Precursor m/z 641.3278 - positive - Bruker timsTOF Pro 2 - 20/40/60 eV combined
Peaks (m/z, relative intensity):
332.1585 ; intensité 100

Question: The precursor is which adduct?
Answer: [2M+Na]+
Question: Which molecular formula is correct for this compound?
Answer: C15H23N3O4
Question: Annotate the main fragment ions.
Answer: 332.1585 C15H23N3NaO4+
